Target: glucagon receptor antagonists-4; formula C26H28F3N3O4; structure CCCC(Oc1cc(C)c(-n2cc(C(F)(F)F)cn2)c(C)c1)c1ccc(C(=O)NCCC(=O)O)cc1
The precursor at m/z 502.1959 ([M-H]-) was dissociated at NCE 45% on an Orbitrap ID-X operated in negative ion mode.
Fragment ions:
255.0743 (100)
218.0816 (36) "C12H12NO3-"
174.0919 (35) "C11H12NO-"
227.0558 (15)
195.0557 (12)
146.0606 (5) "C9H8NO-"
254.0668 (4) "C12H9F3N2O-"
246.1127 (4) "C14H16NO3-"
